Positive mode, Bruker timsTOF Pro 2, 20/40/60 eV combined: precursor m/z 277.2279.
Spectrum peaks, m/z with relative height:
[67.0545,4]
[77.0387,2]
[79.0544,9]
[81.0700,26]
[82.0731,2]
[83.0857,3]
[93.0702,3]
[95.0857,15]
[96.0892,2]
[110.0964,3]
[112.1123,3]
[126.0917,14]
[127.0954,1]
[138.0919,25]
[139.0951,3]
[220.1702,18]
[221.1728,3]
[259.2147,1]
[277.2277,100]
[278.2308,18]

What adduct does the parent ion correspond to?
[M+H]+
Top-ranked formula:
C17H28N2O
Proposed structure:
O=C(NC1CC1)C1CCCC(NCC2CC=CCC2)C1
